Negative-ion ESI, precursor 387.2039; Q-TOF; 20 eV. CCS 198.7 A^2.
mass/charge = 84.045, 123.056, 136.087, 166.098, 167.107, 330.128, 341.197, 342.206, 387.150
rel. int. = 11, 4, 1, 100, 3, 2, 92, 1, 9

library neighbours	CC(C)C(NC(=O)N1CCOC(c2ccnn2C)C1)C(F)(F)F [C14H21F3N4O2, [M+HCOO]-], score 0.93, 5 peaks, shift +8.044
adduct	[M+HCOO]-
neutral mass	342.2056
formula	C19H26N4O2
smiles	Cc1cc(C)c(CNC(=O)N2CCOC(c3ccnn3C)C2)c(C)c1
name	2-(1-methyl-1H-pyrazol-5-yl)-N-[(2,4,6-trimethylphenyl)methyl]morpholine-4-carboxamide
